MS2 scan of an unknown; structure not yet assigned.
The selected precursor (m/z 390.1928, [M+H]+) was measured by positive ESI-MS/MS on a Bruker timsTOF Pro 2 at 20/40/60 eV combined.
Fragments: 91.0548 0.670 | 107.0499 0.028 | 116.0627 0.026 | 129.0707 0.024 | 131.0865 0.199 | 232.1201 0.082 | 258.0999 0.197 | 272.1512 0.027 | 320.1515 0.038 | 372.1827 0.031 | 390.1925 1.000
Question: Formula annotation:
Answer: C22H23N5O2
Question: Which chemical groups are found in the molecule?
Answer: amide, benzene ring
Question: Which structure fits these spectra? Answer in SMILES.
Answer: O=C(Cn1cnc(NC(=O)C(c2ccccc2)C2CC2)n1)NCc1ccccc1
